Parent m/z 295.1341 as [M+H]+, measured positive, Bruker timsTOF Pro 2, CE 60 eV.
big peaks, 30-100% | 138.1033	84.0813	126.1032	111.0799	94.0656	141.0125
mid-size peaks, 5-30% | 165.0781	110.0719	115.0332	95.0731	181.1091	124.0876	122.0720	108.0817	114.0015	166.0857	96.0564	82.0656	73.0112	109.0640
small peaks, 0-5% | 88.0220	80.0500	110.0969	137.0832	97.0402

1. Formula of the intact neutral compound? C12H18N6OS
2. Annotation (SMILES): Cc1csc(NC(=O)NCc2nnc(C(C)C)n2C)n1
